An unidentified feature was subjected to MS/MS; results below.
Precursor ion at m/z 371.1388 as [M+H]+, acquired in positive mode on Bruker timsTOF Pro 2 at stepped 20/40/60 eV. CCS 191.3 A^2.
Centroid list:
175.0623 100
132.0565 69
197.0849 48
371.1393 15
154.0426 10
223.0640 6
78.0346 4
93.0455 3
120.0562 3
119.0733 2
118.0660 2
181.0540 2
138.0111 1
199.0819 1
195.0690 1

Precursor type [M+H]+; M(neutral) = 371.1388 - 1.0073 = 370.1315 Da.
Of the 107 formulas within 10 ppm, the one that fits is C18H19ClN6O (+1.7 ppm, RDBE 12).
Annotated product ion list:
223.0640 C11H12ClN2O+, loss of C7H8N4
197.0849 C10H14ClN2+, loss of C8H6N4O
175.0623 C8H7N4O+, loss of C10H13ClN2
154.0426 C8H9ClN+, loss of C10H11N5O
132.0565 C7H6N3+, loss of C11H14ClN3O
78.0346 C5H4N+, loss of C13H16ClN5O
Matched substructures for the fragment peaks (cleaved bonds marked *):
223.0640 *C(=O)N1CCN(c2ccccc2Cl)CC1
197.0849 *N1CCN(c2ccccc2Cl)CC1
175.0623 *C(=O)NCc1nnc2ccccn12
132.0565 *Cc1nnc2ccccn12
This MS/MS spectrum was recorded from O=C(NCc1nnc2ccccn12)N1CCN(c2ccccc2Cl)CC1, which has the formula C18H19ClN6O.
